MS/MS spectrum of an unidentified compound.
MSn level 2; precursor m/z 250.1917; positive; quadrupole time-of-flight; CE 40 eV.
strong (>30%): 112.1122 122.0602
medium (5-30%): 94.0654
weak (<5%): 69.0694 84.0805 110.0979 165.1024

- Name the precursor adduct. [M+H]+
- Exact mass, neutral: 249.1841
- Calculated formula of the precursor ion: C14H24N3O+
- Write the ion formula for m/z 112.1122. C7H14N+
- What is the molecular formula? C14H23N3O
- Annotation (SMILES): Cc1ccc(O)c(CNCCN2CCCCC2)n1
